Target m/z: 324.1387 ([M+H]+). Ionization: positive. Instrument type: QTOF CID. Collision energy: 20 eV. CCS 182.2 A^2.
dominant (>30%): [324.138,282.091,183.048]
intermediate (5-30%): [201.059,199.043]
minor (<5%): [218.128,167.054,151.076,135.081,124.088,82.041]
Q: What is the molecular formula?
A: C15H21N3O3S
Q: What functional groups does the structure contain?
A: methoxy; sulfonamide; benzene ring; pyrazole
Q: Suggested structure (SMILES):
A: COc1ccc(S(=O)(=O)Nc2cnn(C(C)C)c2)c(C)c1C
